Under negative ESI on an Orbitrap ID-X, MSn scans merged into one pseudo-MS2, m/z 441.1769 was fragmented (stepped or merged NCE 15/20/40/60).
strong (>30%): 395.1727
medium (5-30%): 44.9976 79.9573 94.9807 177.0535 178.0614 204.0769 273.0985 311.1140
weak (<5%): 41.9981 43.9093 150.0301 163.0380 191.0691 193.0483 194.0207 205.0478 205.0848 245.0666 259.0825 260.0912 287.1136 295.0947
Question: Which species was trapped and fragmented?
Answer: [M+HCOO]-
Question: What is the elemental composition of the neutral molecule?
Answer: C21H24N4O4
Question: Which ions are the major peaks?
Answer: 311.1140 C16H15N4O3-, 287.1136 C14H15N4O3-, 273.0985 C13H13N4O3-, 259.0825 C12H11N4O3-, 245.0666 C11H9N4O3-, 204.0769 C10H10N3O2-, 178.0614 C8H8N3O2-, 177.0535 C8H7N3O2-
Question: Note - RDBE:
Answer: 12
Question: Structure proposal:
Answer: c1c(C(=O)NCc2ccccc2)n(CC2CCCO2)c2c1c(=O)n(C)c(=O)n2C
